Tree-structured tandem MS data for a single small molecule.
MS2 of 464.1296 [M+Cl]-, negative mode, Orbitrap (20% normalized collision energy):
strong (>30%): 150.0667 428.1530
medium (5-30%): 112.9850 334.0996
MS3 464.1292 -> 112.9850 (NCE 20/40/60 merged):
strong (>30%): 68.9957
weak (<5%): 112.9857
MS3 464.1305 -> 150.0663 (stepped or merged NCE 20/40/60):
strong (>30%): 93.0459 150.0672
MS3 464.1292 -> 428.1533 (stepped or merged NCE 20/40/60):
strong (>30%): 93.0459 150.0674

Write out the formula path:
C24H20ClFN5O2- -(C17H12ClFN2O)-> C7H8N3O-
C24H20ClFN5O2- -(ClH)-> C24H19FN5O2-
{"formula": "C24H20FN5O2", "smiles": "O=C(Cc1cn(-c2ccccc2)nc1-c1ccc(F)cc1)NCC(=O)Nc1cccnc1"}
